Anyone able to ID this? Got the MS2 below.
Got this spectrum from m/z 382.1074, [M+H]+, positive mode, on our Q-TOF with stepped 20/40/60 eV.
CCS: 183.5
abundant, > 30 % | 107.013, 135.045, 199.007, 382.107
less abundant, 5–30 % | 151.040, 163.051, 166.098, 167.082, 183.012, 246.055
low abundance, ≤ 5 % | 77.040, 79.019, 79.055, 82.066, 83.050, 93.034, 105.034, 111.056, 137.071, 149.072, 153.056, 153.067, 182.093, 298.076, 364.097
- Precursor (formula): C16H20N3O6S+
- Ion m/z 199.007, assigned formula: C8H7O4S+
- What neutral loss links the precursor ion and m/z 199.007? C8H13N3O2
- What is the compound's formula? C16H19N3O6S
- What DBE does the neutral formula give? 9
- Can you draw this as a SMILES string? Cc1noc(C2CCC(CNS(=O)(=O)c3ccc4c(c3)OCCO4)O2)n1
- Which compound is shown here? N-{[(2R,5S)-5-(3-methyl-1,2,4-oxadiazol-5-yl)oxolan-2-yl]methyl}-2,3-dihydro-1,4-benzodioxine-6-sulfonamide
